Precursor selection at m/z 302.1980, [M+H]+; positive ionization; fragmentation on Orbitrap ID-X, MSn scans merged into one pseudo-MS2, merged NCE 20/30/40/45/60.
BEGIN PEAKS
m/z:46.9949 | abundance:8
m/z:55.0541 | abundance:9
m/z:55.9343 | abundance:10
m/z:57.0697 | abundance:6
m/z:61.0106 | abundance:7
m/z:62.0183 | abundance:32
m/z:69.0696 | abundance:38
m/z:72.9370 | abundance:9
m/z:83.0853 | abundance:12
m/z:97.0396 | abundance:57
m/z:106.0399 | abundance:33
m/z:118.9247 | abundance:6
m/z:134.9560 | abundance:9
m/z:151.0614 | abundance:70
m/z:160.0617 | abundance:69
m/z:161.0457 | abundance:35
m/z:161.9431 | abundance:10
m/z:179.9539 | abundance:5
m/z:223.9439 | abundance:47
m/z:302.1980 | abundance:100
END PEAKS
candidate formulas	C16H23N5O (+1.5 ppm), C13H24FN5O2 (-2.3 ppm), C16H31NS2 (+3.1 ppm); 6 CHNOPSFCl formulas within 5 ppm
formula	C16H23N5O
precursor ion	C16H24N5O+
smiles	CC1(C)CCC(CNC(=O)Cc2nc3ncccn3n2)CC1
